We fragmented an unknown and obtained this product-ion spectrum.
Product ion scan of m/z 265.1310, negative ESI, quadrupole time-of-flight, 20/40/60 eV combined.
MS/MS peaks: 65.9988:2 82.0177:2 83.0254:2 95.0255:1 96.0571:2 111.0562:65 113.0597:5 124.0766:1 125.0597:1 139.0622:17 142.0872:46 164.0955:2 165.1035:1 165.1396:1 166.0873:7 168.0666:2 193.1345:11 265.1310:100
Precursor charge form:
[M-H]-
Neutral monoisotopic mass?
266.1379
What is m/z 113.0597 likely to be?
C6H9O2-
Which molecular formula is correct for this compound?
C12H18N4O3
What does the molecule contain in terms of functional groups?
carboxylic acid; amide
What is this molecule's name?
2-(cyclopropylmethyl)-3-[(1-ethyl-1H-1,2,3-triazol-4-yl)formamido]propanoic acid
Structure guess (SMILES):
CCn1cc(C(=O)NCC(CC2CC2)C(=O)O)nn1
